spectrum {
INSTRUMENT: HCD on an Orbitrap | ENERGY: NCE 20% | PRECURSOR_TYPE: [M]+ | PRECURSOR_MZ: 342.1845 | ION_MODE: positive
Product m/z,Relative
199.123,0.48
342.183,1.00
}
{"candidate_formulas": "C11H27FN6O3S (+0.3 ppm), C22H22N4 (+1.8 ppm), C12H20F2N10 (+2.9 ppm); 22 CHNOPSFCl formulas within 5 ppm", "formula": "C22H22N4", "groups": "benzene ring, pyridine", "smiles": "CCn1c(=NN=c2ccc3ccccc3n2CC)ccc2ccccc21"}
